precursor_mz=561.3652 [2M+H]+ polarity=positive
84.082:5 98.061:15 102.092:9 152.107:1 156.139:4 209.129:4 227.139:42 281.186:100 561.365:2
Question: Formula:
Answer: C15H24N2O3
Question: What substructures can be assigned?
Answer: amide; lactam; piperidine
Question: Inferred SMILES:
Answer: O=C1CCCC(C(=O)N2CCC(OCC3CC3)CC2)N1
Question: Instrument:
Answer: Bruker timsTOF Pro 2
Question: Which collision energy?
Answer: stepped 20/40/60 eV
Question: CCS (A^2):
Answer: 230.4
